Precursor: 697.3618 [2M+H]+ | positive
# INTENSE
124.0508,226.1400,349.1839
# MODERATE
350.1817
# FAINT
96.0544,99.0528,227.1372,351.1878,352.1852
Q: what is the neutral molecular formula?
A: C18H22F2N4O
Q: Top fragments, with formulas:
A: 349.1839 C18H23F2N4O+; 226.1400 C13H18F2N+; 124.0508 C5H6N3O+
Q: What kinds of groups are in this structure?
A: urea, benzene ring, piperidine, pyrazole, aryl fluoride
Q: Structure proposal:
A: Cn1nccc1NC(=O)N1CCC(CCc2ccc(F)cc2F)CC1
Q: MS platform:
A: Bruker timsTOF Pro 2
Q: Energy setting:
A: 20/40/60 eV combined
